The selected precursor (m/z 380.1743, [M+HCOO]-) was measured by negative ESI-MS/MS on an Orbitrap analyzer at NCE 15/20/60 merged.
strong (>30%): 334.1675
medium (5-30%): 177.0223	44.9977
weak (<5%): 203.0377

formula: C18H26ClN3O
class: Organoheterocyclic compounds > Quinolines and derivatives > Aminoquinolines and derivatives
groups: alcohol, tertiary amine, benzene ring, pyridine, aryl chloride
smiles: CCN(CCO)CCCC(C)Nc1ccnc2cc(Cl)ccc12
name: Hydroxychloroquine
